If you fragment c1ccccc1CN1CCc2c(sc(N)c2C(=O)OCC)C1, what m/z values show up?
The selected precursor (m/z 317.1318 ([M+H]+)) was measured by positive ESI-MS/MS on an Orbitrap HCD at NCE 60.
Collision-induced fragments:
91.054 100
170.027 21
152.016 8
125.005 4
97.011 4
